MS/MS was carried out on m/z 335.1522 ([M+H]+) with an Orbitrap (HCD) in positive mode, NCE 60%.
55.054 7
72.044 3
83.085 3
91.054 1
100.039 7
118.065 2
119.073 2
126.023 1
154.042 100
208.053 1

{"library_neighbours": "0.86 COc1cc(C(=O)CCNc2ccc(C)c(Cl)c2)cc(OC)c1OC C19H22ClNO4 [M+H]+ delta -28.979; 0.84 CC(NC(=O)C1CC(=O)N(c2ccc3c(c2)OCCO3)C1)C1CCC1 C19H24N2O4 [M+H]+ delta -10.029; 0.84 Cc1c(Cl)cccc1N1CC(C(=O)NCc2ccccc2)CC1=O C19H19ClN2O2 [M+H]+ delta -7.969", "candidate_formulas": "C18H23ClN2O2 (+0.4 ppm), C10H25Cl2FN6O (-0.5 ppm), C8H21ClF2N8O2 (+1.5 ppm), C11H20ClFN8O (+5.0 ppm); 26 CHNOPSFCl formulas within 5 ppm", "formula": "C18H23ClN2O2", "fragments": "154.042 C8H9ClN+, 100.039 C4H6NO2+, 83.085 C6H11+, 55.054 C4H7+", "rdbe": "8", "smiles": "Cc1ccc(N2CC(C(=O)NC3CCCCC3)CC2=O)cc1Cl", "name": "1-(3-chloro-4-methylphenyl)-N-cyclohexyl-5-oxopyrrolidine-3-carboxamide"}
